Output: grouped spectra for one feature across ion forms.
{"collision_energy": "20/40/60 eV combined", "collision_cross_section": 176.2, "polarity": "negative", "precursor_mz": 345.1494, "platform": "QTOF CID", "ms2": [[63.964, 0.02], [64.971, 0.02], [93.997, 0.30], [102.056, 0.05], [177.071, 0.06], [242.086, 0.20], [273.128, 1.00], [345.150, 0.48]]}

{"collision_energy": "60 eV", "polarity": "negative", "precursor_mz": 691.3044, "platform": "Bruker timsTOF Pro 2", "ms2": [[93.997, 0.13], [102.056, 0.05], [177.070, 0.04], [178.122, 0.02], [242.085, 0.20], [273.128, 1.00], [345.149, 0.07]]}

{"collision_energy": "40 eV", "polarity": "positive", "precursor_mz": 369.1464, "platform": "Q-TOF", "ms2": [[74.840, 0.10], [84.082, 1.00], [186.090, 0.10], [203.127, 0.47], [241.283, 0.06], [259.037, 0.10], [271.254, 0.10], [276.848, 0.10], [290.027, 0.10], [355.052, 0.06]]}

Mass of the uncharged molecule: 346.1567 from 345.1494 as [M-H]-; 346.1558 from 691.3044 as [2M-H]-; 346.1572 from 369.1464 as [M+Na]+.
Q: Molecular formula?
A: C15H26N2O5S
Q: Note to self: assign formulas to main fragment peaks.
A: from the [2M-H]- precursor, 345.149 C15H25N2O5S-, 273.128 C12H21N2O3S-, 242.085 C11H16NO3S-, 102.056 C4H8NO2-, 93.997 CH4NO2S-
Q: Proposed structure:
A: CN(CCC(=O)O)S(=O)(=O)C1CCCN(C(=O)C2CCCC2)C1
